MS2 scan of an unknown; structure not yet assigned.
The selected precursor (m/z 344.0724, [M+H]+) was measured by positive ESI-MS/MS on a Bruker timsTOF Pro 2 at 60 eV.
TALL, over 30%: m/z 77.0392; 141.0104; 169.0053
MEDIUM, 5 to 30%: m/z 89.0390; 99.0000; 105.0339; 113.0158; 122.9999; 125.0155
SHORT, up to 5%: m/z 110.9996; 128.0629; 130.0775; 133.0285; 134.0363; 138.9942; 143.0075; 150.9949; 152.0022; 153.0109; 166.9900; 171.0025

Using [M+H]+, the arithmetic 344.0724 - 1.0073 gives 343.0651 Da for M.
98 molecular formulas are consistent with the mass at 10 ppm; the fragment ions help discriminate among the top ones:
C14H10FN7OS -0.1 ppm, 100%
C8H9F4N7O4 -0.3 ppm, 100%
C15H16Cl2FN3O -0.9 ppm, 100%
C15H18ClNO4S +1.8 ppm, 100%
C8H13Cl2F2N9 +3.6 ppm, 100%
Tie-break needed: C15H18ClNO4S = C8H9F4N7O4 on fragment coverage. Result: C15H18ClNO4S (+1.8 ppm, RDBE 7).
Annotated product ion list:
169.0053 C8H6ClO2+, loss of C7H13NO2S
150.9949 C8H4ClO+, loss of C7H15NO3S
141.0104 C7H6ClO+, loss of C8H13NO3S
125.0155 C7H6Cl+, loss of C8H13NO4S; chlorobenzyl
122.9999 C7H4Cl+, loss of C8H15NO4S
113.0158 C6H6Cl+, loss of C9H13NO4S
105.0339 C7H5O+, loss of C8H14ClNO3S; benzoyl
89.0390 C7H5+, loss of C8H14ClNO4S
77.0392 C6H5+, loss of C9H14ClNO4S; phenyl
Product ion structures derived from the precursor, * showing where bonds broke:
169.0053 *Cc1cc(C(=O)O)ccc1Cl
150.9949 *Cc1cc(C(*)=O)ccc1Cl
141.0104 *C(=O)c1ccc(Cl)c(*)c1
125.0155 *Cc1cc(*)ccc1Cl
Formula C15H18ClNO4S - structure C=CCN(Cc1cc(C(=O)O)ccc1Cl)C1CCS(=O)(=O)C1.
